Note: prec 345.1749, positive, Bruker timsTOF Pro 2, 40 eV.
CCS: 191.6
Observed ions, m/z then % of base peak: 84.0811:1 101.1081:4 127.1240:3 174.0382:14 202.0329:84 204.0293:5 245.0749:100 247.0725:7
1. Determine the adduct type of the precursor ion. [M+H]+
2. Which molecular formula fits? C18H24N4OS
3. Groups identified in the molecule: amide, tertiary amine, benzene ring, piperazine, thiazole
4. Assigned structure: C1CN(C)CCN1CCNC(=O)c1ccc(-c2nc(C)cs2)cc1
